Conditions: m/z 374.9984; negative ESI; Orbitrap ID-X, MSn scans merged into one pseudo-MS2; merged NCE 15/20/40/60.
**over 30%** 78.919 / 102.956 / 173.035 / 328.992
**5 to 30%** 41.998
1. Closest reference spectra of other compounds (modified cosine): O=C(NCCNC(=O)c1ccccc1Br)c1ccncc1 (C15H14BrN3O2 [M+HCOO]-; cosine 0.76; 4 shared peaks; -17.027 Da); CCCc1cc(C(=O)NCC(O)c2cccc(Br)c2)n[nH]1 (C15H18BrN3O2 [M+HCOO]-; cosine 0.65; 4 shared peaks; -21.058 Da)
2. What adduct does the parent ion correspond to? [M+HCOO]-
3. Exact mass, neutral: 330.0004
4. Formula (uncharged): C15H11BrN2O2
5. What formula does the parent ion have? C16H12BrN2O4-
6. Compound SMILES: c1cc(C(=O)Nc2ccc3c(c2)CC(=O)N3)ccc1Br
